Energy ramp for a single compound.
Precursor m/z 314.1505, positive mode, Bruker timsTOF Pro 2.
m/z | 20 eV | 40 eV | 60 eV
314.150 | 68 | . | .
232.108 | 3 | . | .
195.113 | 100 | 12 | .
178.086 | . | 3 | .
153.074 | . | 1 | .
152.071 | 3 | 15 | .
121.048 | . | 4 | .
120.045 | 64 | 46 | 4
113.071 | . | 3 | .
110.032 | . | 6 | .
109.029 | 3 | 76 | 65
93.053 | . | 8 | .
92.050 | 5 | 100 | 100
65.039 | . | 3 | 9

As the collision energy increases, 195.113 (C10H15N2O2+) gives way to 92.050 (C6H6N+) as the dominant ion.
ADDUCT: [M+H]+
FORMULA: C17H19N3O3
SMILES: Cc1ccc(C(=O)N2CCN(C(=O)Cc3ccccn3)CC2)o1
